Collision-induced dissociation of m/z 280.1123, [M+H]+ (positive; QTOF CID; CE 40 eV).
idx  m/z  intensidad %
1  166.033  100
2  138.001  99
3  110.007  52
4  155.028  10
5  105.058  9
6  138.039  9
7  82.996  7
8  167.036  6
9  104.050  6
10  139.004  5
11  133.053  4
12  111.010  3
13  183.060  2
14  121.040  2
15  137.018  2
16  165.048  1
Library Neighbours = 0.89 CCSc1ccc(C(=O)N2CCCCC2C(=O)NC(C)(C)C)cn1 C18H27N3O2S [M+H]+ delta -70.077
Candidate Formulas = C10H15F6NO (-2.7 ppm), C13H17N3O2S (+3.1 ppm), C8H18ClN7S (+6.2 ppm), C15H15F2NO2 (-7.4 ppm); 25 CHNOPSFCl formulas within 10 ppm
Formula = C13H17N3O2S
Smiles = CCSc1ccc(C(=O)NC2CCC(=O)NC2)cn1
